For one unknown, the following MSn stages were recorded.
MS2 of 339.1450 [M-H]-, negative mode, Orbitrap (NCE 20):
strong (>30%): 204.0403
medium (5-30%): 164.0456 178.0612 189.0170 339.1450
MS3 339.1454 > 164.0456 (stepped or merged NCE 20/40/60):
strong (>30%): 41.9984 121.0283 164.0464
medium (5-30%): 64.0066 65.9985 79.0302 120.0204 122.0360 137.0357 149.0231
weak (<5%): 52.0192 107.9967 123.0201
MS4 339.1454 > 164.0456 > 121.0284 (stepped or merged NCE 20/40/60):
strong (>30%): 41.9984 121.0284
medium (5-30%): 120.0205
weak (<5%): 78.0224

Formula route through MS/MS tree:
C18H19N4O3- -(C11H13NO)-> C7H6N3O2- -(C2H3O)-> C5H3N3O-
1. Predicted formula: C18H20N4O3
2. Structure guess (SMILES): Cc1cc(C)c(NC(=O)Cn2c(C)nc3onc(C)c3c2=O)c(C)c1
3. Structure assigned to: 2-{3,6-DIMETHYL-4-OXO-4H,5H-[1,2]OXAZOLO[5,4-D]PYRIMIDIN-5-YL}-N-(2,4,6-TRIMETHYLPHENYL)ACETAMIDE
